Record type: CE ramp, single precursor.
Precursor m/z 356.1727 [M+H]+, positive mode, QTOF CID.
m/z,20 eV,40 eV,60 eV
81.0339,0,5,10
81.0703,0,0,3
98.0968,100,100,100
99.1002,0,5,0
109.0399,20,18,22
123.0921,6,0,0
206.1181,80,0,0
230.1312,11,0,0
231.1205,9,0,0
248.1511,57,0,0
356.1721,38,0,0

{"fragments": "248.1511 C12H18N5O+, 206.1181 C12H16NO2+, 109.0399 C5H5N2O+, 98.0968 C6H12N+, 81.0339 C5H5O+", "formula": "C18H21N5O3", "smiles": "Cn1cc(-c2nc(C3CCCCCN3C(=O)Cc3ccoc3)no2)cn1"}
